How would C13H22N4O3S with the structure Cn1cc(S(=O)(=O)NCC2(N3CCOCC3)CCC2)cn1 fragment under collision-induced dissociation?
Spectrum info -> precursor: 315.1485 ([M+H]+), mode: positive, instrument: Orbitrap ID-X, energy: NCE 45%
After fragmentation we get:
big peaks [> 30 %]: 145.0062 [C4H5N2O2S+]. mid-size peaks [5–30 %]: 88.0753 [C4H10NO+]; 97.0394; 126.0909 [C7H12NO+]; 154.1219 [C9H16NO+].
